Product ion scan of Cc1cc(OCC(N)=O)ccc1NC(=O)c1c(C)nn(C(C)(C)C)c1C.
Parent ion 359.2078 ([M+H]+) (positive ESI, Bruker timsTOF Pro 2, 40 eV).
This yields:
m/z (Th) & relative abundance \\
123.056 & 100 \\
136.076 & 23 \\
97.076 & 8 \\
108.082 & 8 \\
303.145 & 6 \\
122.060 & 5 \\
246.124 & 4 \\
CCS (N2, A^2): 181.6
